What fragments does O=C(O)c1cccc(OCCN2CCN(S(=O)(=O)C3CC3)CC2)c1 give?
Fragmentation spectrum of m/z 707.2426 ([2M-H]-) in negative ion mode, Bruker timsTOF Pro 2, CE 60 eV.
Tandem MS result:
93.0351 140 C6H5O-
105.0020 228 C3H5O2S-
146.0282 28 C5H8NO2S-
269.0968 135 C12H17N2O3S-
353.1178 999 C16H21N2O5S-
CCS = 246.1
